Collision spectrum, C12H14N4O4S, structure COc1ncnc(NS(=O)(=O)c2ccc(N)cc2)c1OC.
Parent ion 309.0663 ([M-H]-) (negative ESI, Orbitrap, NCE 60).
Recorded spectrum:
156.0122 100
63.9620 10
92.0502 8
41.9981 8
132.0565 5
251.0239 3
196.0189 3
66.0093 2
